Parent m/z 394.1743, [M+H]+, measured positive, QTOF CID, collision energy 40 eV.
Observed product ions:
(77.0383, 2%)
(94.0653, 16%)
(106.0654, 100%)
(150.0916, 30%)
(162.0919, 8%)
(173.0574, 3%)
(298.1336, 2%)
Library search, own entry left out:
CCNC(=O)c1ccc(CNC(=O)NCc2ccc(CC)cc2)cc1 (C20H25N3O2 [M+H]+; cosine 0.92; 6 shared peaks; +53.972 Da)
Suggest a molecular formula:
C20H22F3N3O2
Annotated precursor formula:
C20H23F3N3O2+
Major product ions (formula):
162.0919 C10H12NO+, 150.0916 C9H12NO+, 106.0654 C7H8N+, 94.0653 C6H8N+
Identify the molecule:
N-ethyl-4-[({[(1R)-1-[4-(trifluoromethyl)phenyl]ethyl]carbamoyl}amino)methyl]benzamide
Assigned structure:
CCNC(=O)c1ccc(CNC(=O)NC(C)c2ccc(C(F)(F)F)cc2)cc1
